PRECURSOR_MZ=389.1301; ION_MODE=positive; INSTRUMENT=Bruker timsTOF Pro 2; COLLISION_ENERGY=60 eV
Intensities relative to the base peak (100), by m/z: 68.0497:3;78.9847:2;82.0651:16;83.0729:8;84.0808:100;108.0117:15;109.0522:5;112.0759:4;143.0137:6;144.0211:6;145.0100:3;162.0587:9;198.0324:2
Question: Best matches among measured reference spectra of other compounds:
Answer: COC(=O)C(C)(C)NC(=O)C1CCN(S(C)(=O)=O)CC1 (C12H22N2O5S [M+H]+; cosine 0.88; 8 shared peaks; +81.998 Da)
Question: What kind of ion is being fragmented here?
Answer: [M+H]+
Question: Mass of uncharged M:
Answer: 388.1224
Question: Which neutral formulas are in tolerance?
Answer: C25H21ClO2 (-0.5 ppm), C17H25ClN2O4S (+1.2 ppm), C20H24ClF3S (-2.9 ppm), C12H19F3N4O7 (+5.8 ppm), C11H22F6N4S2 (+9.8 ppm); 151 CHNOPSFCl formulas within 10 ppm
Question: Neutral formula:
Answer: C17H25ClN2O4S
Question: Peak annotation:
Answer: 108.0117 C2H6NO2S+, 84.0808 C5H10N+, 82.0651 C5H8N+
Question: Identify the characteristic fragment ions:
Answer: 84.0808 = tetrahydropyridinium (piperidine type)
Question: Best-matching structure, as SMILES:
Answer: CC(C)COc1ccc(NC(=O)C2CCN(S(C)(=O)=O)CC2)cc1Cl
